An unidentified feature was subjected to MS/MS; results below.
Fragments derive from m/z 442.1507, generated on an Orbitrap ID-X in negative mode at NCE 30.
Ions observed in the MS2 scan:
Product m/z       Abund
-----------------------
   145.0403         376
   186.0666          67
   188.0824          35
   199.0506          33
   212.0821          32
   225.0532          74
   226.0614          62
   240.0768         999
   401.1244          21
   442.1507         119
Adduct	[M-H]-
Formula	C24H21N5O4
Groups	lactam; alcohol; tertiary amine; benzene ring; pyrimidine
Smiles	CC1C(=O)N2c3ccccc3C3(O)CC4C(=O)NC(C)(c5nc6ccccc6c(=O)n54)N1C23
Name	BRD-K35234321-001-01-9
Main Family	Trichocomaceae
